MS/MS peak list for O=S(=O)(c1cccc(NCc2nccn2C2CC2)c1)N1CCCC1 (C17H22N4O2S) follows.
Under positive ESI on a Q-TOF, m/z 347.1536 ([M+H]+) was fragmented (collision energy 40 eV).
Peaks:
msms = [(80.050, 29), (81.048, 31), (93.045, 37, "C5H5N2+"), (94.066, 23, "C6H8N+"), (106.053, 152, "C6H6N2+"), (119.061, 77, "C7H7N2+"), (121.076, 999, "C7H9N2+")]
CCS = 181.2
